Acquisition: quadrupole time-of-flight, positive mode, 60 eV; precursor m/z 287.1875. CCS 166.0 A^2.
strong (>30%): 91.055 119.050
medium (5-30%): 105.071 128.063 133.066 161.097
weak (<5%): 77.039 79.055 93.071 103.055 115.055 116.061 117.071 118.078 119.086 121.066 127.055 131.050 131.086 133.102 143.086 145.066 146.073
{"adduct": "[M+H]+", "neutral_mass": "286.1794", "formula": "C16H22N4O", "smiles": "CN(Cc1cccc2c1OC(C)(C)C2)Cc1nncn1C"}
